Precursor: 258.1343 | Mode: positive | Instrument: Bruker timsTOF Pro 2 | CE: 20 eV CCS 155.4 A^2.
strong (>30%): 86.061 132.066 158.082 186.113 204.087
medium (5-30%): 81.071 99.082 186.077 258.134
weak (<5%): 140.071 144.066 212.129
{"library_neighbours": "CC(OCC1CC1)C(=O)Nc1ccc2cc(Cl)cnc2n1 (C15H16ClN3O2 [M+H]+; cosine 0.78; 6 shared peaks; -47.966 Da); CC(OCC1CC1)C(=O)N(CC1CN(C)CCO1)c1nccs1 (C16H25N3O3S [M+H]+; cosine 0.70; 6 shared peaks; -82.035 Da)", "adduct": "[M+H]+", "neutral_mass": "257.1263", "candidate_formulas": "C12H19NO5 (+2.7 ppm), C10H16FN5O2 (-6.9 ppm), C13H20FNOS (+8.0 ppm), C12H20ClN3O (-9.6 ppm); 11 CHNOPSFCl formulas within 10 ppm", "formula": "C12H19NO5", "fragments": "204.087 C8H14NO5+, 186.113 C9H16NO3+, 158.082 C7H12NO3+, 132.066 C5H10NO3+, 86.061 C4H8NO+", "groups": "carboxylic acid, amide, morpholine", "smiles": "CC(OCC1CC1)C(=O)N1CCOCC1C(=O)O", "name": "4-[2-(cyclopropylmethoxy)propanoyl]morpholine-3-carboxylic acid"}
